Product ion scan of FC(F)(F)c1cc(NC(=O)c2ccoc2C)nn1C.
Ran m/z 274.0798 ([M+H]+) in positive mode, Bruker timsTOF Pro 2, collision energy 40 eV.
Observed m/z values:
{"ms2": [[83.050, 23, "C5H7O+"], [91.995, 9], [104.032, 9], [109.029, 37, "C6H5O2+"], [122.022, 11], [122.035, 4, "C5H4N3O+"], [123.043, 3], [144.037, 3], [164.044, 16, "C5H5F3N3+"], [172.033, 100], [192.039, 65, "C6H5F3N3O+"], [256.071, 20, "C11H9F3N3O+"]]}
Ion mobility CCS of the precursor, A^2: 153.6
